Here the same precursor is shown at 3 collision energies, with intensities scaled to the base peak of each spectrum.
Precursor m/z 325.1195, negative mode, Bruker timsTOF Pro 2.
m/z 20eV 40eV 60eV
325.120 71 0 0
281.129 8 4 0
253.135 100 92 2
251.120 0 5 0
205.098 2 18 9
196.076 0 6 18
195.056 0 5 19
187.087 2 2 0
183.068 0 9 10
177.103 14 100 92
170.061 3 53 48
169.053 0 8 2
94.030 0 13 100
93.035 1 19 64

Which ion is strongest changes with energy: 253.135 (C16H17N2O-) at the low end, 94.030 (C5H4NO-) at the high end.
Which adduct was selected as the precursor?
[M-H]-
Top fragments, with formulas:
253.135 C16H17N2O-, 205.098 C11H13N2O2-, 195.056 C12H7N2O-, 177.103 C10H13N2O-, 170.061 C11H8NO-, 94.030 C5H4NO-, 93.035 C6H5O-
Q: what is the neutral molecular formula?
C18H18N2O4
Propose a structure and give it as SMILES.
O=C(O)C1CCCCN1C(=O)c1cc(Oc2ccccc2)ccn1
